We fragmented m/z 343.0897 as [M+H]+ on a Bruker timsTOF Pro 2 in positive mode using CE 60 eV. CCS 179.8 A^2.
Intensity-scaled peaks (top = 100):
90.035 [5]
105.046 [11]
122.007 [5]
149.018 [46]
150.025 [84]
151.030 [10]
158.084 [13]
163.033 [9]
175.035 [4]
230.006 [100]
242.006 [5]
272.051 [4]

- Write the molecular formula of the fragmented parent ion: C13H19N4O3S2+
- Identify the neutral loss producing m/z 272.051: C3H5NO
- What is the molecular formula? C13H18N4O3S2
- Determine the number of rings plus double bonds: 7
- What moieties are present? amide; sulfonamide; thioether; benzene ring; imidazole
- Give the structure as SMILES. CCCn1c(SCCC(N)=O)nc2cc(S(N)(=O)=O)ccc21
